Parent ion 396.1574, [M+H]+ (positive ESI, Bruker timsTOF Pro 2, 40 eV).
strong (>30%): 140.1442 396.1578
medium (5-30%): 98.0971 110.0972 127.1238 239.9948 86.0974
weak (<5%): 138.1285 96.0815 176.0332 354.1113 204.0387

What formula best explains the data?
C16H24F3N3O3S
Inferred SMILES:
CCCN1CCC(CNS(=O)(=O)c2ccc(OCC(F)(F)F)nc2)CC1
